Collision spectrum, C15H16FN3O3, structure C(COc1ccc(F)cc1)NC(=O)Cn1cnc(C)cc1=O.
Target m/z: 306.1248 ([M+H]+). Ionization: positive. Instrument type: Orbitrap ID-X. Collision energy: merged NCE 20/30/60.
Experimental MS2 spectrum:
306.125  100 [C15H17FN3O3+]; 151.050  71 [C7H7N2O2+]; 111.055  45 [C5H7N2O+]; 55.018  33 [C3H3O+]; 84.044  31 [C4H6NO+]; 141.066  14; 123.055  10 [C6H7N2O+]; 44.049  7 [C2H6N+]; 42.034  6 [C2H4N+]; 95.060  3 [C5H7N2+]; 150.042  2 [C7H6N2O2+]; 196.077  2 [C10H11FNO2+]
